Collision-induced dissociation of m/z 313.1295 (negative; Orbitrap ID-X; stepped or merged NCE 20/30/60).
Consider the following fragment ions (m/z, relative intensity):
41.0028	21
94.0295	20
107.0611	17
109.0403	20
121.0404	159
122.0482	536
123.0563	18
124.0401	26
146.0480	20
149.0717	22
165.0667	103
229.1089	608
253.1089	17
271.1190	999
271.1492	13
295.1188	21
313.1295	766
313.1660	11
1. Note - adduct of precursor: [M-H]-
2. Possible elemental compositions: C12H22F3N2O2P (-1.0 ppm), C14H20F2N4S (-2.9 ppm), C10H23ClN4O5 (+3.4 ppm), C16H18N4O3 (-3.5 ppm), C14H17F3N4O (+4.2 ppm); 20 CHNOPSFCl formulas within 5 ppm
3. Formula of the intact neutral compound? C16H18N4O3
4. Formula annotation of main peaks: 271.1190 C14H15N4O2-, 229.1089 C12H13N4O-, 165.0667 C8H9N2O2-, 122.0482 C6H6N2O-, 121.0404 C6H5N2O-
5. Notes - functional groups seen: amide; aniline nitrogen; benzene ring
6. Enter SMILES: CC(=O)Nc1ccc(Oc2ccc(NC(C)=O)c(N)c2)cc1N
7. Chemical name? N-{4-[4-(acetylamino)-3-aminophenoxy]-2-aminophenyl}acetamide
